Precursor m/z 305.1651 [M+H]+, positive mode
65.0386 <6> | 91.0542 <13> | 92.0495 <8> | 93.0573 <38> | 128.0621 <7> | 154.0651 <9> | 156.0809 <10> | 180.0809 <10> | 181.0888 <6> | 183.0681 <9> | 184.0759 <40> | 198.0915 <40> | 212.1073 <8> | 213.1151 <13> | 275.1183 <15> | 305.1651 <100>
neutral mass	304.1576
candidate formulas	C20H20N2O (+0.9 ppm), C10H18F2N8O (+2.2 ppm), C17H21FN2O2 (-2.9 ppm), C8H23F2N6O2P (-3.3 ppm), C9H23ClF2N6O (-3.8 ppm); 11 CHNOPSFCl formulas within 5 ppm
formula	C20H20N2O
fragments	275.1183 C18H15N2O+; 198.0915 C13H12NO+; 184.0759 C12H10NO+
smiles	CCC1CC(=Cc2cccnc2)C(=O)C(=Cc2cccnc2)C1
instrument	Orbitrap ID-X, MSn scans merged into one pseudo-MS2
collision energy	NCE 20/40/45/60 merged
